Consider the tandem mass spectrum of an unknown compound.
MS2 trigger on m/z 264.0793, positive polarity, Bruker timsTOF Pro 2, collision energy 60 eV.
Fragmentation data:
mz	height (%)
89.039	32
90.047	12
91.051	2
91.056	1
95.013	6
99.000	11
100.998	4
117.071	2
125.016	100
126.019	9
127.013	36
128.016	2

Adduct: [M+H]+
Neutral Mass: 263.0713
Diagnostic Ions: 125.016 = chlorobenzyl
Formula: C14H14ClNO2
Groups: amide, benzene ring, furan, aryl chloride
Smiles: CCC(NC(=O)c1ccoc1)c1ccc(Cl)cc1
